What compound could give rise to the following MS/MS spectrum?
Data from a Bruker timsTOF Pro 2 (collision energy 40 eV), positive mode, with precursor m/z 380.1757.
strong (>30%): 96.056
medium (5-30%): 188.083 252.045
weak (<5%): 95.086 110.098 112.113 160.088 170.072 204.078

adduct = [M+H]+
formula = C17H25N5O3S
smiles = n1cnn(C)c1COc1ccc(S(=O)(=O)N2CCCCC2C(C)N)cc1
